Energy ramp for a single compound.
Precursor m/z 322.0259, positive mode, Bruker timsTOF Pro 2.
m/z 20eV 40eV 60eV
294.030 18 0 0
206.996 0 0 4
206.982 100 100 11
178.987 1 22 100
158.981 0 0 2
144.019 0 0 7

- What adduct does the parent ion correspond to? [M+H-NH3]+
- Note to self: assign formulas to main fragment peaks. 294.030 C12H9ClF4NO+; 178.987 C7H3ClF3+
- From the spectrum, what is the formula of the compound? C13H11ClF4N2O2
- Compound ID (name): (2S,4R)-1-[4-chloro-3-(trifluoromethyl)benzoyl]-4-fluoropyrrolidine-2-carboxamide
- Candidate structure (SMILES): NC(=O)C1CC(F)CN1C(=O)c1ccc(Cl)c(C(F)(F)F)c1
